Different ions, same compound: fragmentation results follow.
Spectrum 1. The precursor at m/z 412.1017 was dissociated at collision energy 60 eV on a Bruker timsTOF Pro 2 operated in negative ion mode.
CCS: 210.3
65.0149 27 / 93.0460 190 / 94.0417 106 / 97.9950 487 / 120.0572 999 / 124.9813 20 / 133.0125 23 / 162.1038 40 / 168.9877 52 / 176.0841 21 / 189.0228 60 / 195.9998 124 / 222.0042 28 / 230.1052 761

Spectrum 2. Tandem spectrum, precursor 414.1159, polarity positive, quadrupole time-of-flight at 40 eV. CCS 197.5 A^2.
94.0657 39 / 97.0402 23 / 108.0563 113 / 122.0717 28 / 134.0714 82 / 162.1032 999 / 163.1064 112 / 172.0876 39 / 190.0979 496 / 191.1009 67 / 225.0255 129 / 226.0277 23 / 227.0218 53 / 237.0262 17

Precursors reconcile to 413.1090 from 412.1017 as [M-H]-, 413.1086 from 414.1159 as [M+H]+.
- Elemental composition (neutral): C20H20ClN5OS
- Give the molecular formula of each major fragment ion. from the [M+H]+ precursor, 225.0255 C10H10ClN2S+, 190.0979 C10H12N3O+, 162.1032 C9H12N3+, 134.0714 C7H8N3+, 108.0563 C5H6N3+
- Connectivity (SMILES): c1ccc(Cl)cc1Cc1cnc(NC(=O)C2CCCN(c3cnccn3)C2)s1
